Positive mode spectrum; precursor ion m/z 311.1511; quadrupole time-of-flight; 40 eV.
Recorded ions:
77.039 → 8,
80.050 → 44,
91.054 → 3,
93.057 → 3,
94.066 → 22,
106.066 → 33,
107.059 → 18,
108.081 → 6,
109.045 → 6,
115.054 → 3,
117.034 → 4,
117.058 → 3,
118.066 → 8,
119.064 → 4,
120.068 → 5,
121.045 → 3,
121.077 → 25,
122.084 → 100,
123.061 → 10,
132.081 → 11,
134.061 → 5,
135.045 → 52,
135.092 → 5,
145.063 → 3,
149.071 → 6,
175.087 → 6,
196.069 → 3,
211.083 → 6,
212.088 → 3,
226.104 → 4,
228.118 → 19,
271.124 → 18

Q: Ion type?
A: [M+H]+
Q: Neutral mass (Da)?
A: 310.1430
Q: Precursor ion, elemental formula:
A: C17H19N4O2+
Q: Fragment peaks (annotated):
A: 122.084 C7H10N2+; 121.077 C7H9N2+; 106.066 C7H8N+; 94.066 C6H8N+; 80.050 C5H6N+
Q: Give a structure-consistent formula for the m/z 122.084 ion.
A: C7H10N2+
Q: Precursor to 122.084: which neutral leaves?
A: C10H9N2O2
Q: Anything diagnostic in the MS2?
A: 77.039 = phenyl
Q: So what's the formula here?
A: C17H18N4O2
Q: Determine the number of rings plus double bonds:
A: 11
Q: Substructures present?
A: methoxy, secondary amine, benzene ring, pyridine
Q: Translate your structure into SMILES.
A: COc1ccc(-c2nc(CNC(C)c3ccncc3)no2)cc1
